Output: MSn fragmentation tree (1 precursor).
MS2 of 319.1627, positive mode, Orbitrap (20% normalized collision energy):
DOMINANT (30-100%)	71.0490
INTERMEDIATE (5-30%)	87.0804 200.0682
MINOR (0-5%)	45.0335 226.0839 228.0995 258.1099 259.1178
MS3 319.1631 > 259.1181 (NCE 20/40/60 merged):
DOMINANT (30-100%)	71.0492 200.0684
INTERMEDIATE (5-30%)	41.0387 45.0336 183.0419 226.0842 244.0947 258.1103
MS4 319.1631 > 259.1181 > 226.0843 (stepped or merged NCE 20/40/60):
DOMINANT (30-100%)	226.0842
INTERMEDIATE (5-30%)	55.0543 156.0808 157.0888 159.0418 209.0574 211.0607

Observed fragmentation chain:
C15H22F3N2O2+ -(C2H6NO)-> C13H16F3NO+ -(CH5O)-> C12H11F3N+
Selected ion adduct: [M+H]+. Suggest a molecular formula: C15H21F3N2O2. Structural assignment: COCCCCC(=NOCCN)c1ccc(C(F)(F)F)cc1. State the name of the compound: fluvoxamine.
